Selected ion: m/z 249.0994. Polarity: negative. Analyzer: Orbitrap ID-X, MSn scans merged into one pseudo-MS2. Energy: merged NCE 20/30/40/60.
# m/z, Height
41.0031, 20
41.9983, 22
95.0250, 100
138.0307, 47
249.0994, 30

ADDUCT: [M-H]-
FORMULA: C11H14N4O3
DIAGNOSTIC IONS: 41.9983 = cyanate
GROUPS: amide; lactam; pyrimidine
SMILES: CN1CCC(CNC(=O)c2cc(=O)[nH]cn2)C1=O
